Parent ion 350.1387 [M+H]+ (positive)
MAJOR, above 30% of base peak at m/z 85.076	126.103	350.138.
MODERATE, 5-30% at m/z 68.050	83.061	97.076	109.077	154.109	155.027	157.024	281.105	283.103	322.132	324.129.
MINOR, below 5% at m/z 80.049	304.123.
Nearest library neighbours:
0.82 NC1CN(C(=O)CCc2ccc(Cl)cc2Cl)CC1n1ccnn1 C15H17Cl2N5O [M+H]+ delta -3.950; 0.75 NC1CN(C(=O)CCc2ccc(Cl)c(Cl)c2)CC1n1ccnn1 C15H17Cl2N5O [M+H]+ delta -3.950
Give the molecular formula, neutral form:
C16H20ClN5O2
Which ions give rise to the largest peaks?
281.105 C14H18ClN2O2+; 155.027 C8H8ClO+; 97.076 C5H9N2+; 85.076 C4H9N2+; 68.050 C4H6N+
Structure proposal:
COc1ccc(CCC(=O)N2CC(N)C(n3ccnn3)C2)cc1Cl
Give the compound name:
1-[(3R,4S)-3-amino-4-(1H-1,2,3-triazol-1-yl)pyrrolidin-1-yl]-3-(3-chloro-4-methoxyphenyl)propan-1-one
MS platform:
Bruker timsTOF Pro 2
Collision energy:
20 eV
Collision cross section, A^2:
171.2
